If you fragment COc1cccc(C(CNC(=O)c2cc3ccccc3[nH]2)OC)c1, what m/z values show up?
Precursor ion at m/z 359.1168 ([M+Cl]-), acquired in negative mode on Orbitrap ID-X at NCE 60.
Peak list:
strong (>30%): 41.9980 [CNO-] 116.0499 [C8H6N-]
medium (5-30%): 132.0446 159.0555 291.1131 [C18H15N2O2-]
